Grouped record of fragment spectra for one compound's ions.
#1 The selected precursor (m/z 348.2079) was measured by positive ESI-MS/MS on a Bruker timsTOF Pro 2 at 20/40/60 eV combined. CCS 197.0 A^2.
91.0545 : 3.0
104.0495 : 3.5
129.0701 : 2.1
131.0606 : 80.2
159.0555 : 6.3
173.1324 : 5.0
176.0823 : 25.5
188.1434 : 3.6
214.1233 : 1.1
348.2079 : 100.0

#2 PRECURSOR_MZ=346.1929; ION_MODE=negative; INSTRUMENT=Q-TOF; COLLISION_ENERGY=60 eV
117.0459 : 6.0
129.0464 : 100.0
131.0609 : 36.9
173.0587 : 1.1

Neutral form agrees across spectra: 347.2006 from 348.2079 as [M+H]+; 347.2002 from 346.1929 as [M-H]-.
{"formula": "C22H25N3O", "fragments": "from the [M-H]- precursor, 131.0609 C8H7N2-, 129.0464 C8H5N2-, 117.0459 C7H5N2-", "smiles": "c1c(C(C)C)ccc2c1C(NC(=O)Cc1c[nH]c3ncccc13)CCC2", "name": "N-[(1R)-7-(propan-2-yl)-1,2,3,4-tetrahydronaphthalen-1-yl]-2-{1H-pyrrolo[2,3-b]pyridin-3-yl}acetamide"}
